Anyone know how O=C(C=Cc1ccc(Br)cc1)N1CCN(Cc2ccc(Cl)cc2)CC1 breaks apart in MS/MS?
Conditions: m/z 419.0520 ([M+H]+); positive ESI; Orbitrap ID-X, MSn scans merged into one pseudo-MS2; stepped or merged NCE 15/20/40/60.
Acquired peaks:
50.0151 9 C4H2+
52.0307 4 C4H4+
63.0229 4
70.0650 4 C4H8N+
74.0150 6 C6H2+
76.0307 16 C6H4+
89.0385 8 C7H5+
98.9995 5
102.0463 84 C8H6+
113.0708 14 C5H9N2O+
125.0152 89 C7H6Cl+
130.0414 19
180.9649 77 C8H6Br+
208.9598 100 C9H6BrO+
211.0998 37 C11H16ClN2+
419.0518 26 C20H21BrClN2O+
